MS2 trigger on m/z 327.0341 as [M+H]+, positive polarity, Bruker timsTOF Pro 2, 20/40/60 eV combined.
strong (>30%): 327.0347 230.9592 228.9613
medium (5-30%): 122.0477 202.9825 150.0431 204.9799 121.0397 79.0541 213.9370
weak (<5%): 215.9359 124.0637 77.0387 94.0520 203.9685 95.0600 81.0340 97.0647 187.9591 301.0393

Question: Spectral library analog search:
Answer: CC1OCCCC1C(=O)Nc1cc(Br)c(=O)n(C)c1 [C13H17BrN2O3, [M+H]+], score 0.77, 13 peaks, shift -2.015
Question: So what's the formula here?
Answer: C13H15BrN2O3
Question: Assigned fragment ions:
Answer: 228.9613 C7H6BrN2O2+; 213.9370 C6H3BrN2O2+; 202.9825 C6H8BrN2O+; 150.0431 C7H6N2O2+; 124.0637 C6H8N2O+; 122.0477 C6H6N2O+; 121.0397 C6H5N2O+; 79.0541 C6H7+
Question: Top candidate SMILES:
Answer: c1(Br)cc(NC(=O)C2CC3CCC2O3)cn(C)c1=O
Question: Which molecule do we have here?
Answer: N-(5-bromo-1-methyl-6-oxo-1,6-dihydropyridin-3-yl)-7-oxabicyclo[2.2.1]heptane-2-carboxamide
